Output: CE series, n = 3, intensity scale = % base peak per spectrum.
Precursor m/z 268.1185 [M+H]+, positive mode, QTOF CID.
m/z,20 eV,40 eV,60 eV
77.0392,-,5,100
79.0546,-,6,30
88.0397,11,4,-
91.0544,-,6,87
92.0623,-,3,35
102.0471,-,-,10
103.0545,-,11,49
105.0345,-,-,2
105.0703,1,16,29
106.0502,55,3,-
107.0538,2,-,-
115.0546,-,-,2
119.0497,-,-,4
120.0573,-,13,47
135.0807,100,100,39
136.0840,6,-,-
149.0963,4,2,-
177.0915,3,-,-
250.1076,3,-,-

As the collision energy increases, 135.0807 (C9H11O+) gives way to 77.0392 (C6H5+) as the dominant ion.
1. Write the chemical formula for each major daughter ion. 135.0807 C9H11O+, 120.0573 C8H8O+, 106.0502 C3H8NO3+, 105.0703 C8H9+, 103.0545 C8H7+, 92.0623 C7H8+, 91.0544 C7H7+, 88.0397 C3H6NO2+
2. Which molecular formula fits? C13H17NO5
3. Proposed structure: COc1cc(CC(=O)NC(CO)C(=O)O)ccc1C
4. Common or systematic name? (2S)-3-hydroxy-2-[2-(3-methoxy-4-methylphenyl)acetamido]propanoic acid
